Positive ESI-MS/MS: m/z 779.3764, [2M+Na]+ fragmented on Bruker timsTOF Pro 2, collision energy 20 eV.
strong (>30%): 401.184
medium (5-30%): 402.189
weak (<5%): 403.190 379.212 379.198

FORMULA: C23H26N2O3
FRAGMENTS: 401.184 C23H26N2NaO3+
